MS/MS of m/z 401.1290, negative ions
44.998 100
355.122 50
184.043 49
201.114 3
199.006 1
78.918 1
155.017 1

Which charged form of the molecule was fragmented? [M+HCOO]-
Neutral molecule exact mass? 356.1307
Give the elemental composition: C18H20N4O2S
Which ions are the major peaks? 355.122 C18H19N4O2S-
Structure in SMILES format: n1cc(N2CCC(N(C)S(=O)(=O)Cc3ccccc3)C2)ccc1C#N
Instrument: Orbitrap ID-X
CE: NCE 15%
